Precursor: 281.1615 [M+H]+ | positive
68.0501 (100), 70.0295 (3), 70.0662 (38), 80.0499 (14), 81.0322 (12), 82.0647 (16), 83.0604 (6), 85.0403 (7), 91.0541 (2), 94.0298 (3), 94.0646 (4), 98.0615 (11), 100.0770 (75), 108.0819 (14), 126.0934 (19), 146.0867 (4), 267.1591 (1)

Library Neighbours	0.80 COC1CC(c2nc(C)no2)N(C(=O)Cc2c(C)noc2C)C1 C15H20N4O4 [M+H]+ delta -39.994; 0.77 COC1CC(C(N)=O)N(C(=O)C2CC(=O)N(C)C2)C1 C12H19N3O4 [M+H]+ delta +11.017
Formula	C13H20N4O3
Fragments	126.0934 C7H12NO+, 100.0770 C5H10NO+, 98.0615 C5H8NO+, 85.0403 C3H5N2O+, 82.0647 C5H8N+, 80.0499 C5H6N+, 70.0662 C4H8N+, 68.0501 C4H6N+
Rdbe	6
Smiles	COC1CC(c2nc(C)no2)N(C(=O)CNC2CC2)C1
Instrument	Bruker timsTOF Pro 2
Collision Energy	60 eV
Ccs	169.0
